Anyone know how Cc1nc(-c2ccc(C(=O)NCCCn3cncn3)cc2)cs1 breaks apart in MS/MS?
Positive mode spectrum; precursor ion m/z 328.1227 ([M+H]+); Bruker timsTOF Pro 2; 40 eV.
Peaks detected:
Product m/z,Abund,Ion
174.0378,27,C10H8NS+
202.0329,100,C11H8NOS+
259.0906,7,C14H15N2OS+
CCS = 254.6
